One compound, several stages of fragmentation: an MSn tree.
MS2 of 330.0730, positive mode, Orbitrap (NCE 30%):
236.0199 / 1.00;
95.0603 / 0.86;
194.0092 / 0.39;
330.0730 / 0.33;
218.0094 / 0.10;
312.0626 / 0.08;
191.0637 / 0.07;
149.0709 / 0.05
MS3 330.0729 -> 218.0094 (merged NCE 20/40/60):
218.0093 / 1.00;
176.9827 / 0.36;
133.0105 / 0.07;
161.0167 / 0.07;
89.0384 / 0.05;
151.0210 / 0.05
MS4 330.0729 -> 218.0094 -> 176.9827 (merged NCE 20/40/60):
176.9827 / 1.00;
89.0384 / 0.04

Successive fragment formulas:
C16H16N3OS2+ -(C5H8N2O)-> C11H8NS2+ -(C2H3N)-> C9H5S2+
1. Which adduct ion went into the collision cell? [M+H]+
2. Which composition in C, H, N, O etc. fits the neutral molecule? C16H15N3OS2
3. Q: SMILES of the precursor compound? Cc1nc(-c2cccs2)c(CCC(=O)Nc2ccccn2)s1
